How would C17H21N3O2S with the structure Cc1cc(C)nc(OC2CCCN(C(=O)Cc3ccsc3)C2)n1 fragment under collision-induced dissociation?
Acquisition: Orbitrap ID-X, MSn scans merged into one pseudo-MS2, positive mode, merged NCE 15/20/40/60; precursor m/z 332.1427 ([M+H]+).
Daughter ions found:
208.0790 100 C11H14NOS+
84.0805 84 C5H10N+
97.0105 48 C5H5S+
56.0493 13 C3H6N+
332.1427 7 C17H22N3O2S+
125.0707 6 C6H9N2O+
44.9793 4
55.0541 4 C4H7+
